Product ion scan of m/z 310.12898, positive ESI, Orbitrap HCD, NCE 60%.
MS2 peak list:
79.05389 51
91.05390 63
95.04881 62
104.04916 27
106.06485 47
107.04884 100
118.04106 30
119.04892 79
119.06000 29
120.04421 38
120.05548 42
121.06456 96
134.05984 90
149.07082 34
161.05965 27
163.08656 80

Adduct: [M+H]+
Formula: C16H15N5O2
Smiles: COc1ccccc1C=NNC(=O)Cn1nc2ccccc2n1
